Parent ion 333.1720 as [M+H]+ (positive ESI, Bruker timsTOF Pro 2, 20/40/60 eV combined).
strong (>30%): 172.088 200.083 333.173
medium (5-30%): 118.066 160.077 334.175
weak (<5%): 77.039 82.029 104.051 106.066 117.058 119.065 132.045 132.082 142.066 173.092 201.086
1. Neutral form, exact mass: 332.1637
2. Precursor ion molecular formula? C20H21N4O+
3. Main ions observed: 200.083 C11H10N3O+, 172.088 C10H10N3+, 118.066 C8H8N+
4. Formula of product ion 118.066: C8H8N+
5. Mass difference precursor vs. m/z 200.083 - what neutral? C9H11N
6. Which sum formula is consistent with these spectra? C20H20N4O
7. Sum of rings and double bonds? 13
8. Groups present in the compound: amide; benzene ring
9. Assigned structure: n1nc(-c2ccccc2)n(C)c1CC(=O)N1CCCc2ccccc21
